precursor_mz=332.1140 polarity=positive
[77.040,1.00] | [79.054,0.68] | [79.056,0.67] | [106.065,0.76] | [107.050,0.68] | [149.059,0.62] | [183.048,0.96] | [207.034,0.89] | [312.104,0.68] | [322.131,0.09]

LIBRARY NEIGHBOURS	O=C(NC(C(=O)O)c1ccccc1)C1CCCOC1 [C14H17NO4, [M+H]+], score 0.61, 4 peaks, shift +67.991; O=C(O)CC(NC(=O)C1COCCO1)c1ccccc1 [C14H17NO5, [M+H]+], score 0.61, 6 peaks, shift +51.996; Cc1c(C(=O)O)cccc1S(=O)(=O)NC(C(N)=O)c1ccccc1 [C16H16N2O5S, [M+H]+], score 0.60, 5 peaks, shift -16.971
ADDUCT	[M+H]+
CANDIDATE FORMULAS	C10H14F5N5O2 (-0.1 ppm), C11H23Cl2N3O4 (+0.5 ppm), C15H19F2NO3S (+4.1 ppm), C11H18N5O5P (+6.5 ppm), C12H15F2N5O4 (-7.5 ppm); 55 CHNOPSFCl formulas within 10 ppm
FORMULA	C15H19F2NO3S
PRECURSOR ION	C15H20F2NO3S+
FRAGMENTS	183.048 C9H11O2S+, 106.065 C7H8N+, 79.054 C6H7+
SMILES	CCS(=O)(=O)c1ccc(CNC(=O)CC2CC(F)(F)C2)cc1
INSTRUMENT	Bruker timsTOF Pro 2
COLLISION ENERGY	stepped 20/40/60 eV
CCS	176.4
